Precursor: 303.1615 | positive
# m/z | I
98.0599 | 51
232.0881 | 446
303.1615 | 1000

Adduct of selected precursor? [M+H]+. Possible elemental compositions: C16H19FN4O (-0.2 ppm), C16H27FS2 (+1.3 ppm), C18H23ClN2 (-2.5 ppm), C13H20F2N4O2 (-4.0 ppm); 13 CHNOPSFCl formulas within 5 ppm. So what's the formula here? C16H19FN4O. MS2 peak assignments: 232.0881 C12H11FN3O+, 98.0599 C5H8NO+. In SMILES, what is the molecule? Fc1ccc(-n2ccnc2C)c(CNC(=O)N2CCCC2)c1. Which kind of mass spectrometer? Orbitrap ID-X. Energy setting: NCE 20%.
